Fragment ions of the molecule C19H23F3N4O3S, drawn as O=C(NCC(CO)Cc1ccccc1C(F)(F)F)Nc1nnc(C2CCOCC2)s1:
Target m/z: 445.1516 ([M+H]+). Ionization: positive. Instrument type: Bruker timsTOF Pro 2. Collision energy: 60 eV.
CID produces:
75.0013 / 32
159.0415 / 14
168.0230 / 11
168.0595 / 22
176.0874 / 9
186.0700 / 100
194.0386 / 24
212.0488 / 43
